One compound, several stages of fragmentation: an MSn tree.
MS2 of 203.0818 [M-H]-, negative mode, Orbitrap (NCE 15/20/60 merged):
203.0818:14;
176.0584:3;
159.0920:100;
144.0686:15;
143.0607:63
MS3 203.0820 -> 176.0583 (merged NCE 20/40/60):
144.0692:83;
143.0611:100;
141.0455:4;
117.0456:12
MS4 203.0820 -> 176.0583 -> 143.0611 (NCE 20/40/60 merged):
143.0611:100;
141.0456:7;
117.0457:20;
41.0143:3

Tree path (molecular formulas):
C11H11N2O2- -(C2H3)-> C9H8N2O2- -(HO2)-> C9H7N2-
1. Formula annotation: C11H12N2O2
2. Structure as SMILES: CCc1nc2ccccc2n1CC(=O)O
